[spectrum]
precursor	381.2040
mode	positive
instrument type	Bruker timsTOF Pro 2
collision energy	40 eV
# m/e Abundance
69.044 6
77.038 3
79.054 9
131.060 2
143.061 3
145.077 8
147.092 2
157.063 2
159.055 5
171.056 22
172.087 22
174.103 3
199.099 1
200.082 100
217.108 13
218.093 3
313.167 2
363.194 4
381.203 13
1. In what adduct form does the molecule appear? [M+H]+
2. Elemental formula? C20H24N6O2
3. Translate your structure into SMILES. CN(C)c1ncnc2cc(C(=O)NC3CC(Cn4cccn4)CC3O)ccc12
